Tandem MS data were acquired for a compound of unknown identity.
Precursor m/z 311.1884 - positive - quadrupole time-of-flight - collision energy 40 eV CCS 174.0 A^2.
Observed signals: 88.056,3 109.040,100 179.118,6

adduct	[M+H]+
formula	C15H23FN4O2
smiles	CCC(CC)n1ncc(C(=O)N2CC(F)CC2C(N)=O)c1C
name	(2S,4R)-4-fluoro-1-[5-methyl-1-(pentan-3-yl)-1H-pyrazole-4-carbonyl]pyrrolidine-2-carboxamide
